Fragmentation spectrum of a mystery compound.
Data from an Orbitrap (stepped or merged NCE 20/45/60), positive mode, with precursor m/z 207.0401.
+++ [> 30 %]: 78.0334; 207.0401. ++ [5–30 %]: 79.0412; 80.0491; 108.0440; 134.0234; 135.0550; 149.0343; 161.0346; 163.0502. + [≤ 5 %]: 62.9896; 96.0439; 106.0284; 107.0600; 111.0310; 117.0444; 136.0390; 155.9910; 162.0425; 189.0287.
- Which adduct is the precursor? [M+H]+
- Uncharged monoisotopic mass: 206.0328
- Any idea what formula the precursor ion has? C9H7N2O4+
- Fragment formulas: 163.0502 C8H7N2O2+, 161.0346 C8H5N2O2+, 149.0343 C7H5N2O2+, 135.0550 C7H7N2O+, 134.0234 C7H4NO2+, 80.0491 C5H6N+, 79.0412 C5H5N+, 78.0334 C5H4N+
- Which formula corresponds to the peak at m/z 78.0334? C5H4N+
- Losses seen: CO2 (carbon dioxide) to 163.0502, CH2O2 (formic acid (or H2O + CO)) to 161.0346
- What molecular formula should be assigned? C9H6N2O4
- Unsaturation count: 8
- List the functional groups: carboxylic acid, imide, pyridine
- Enter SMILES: O=C(O)CN1C(=O)c2ccncc2C1=O
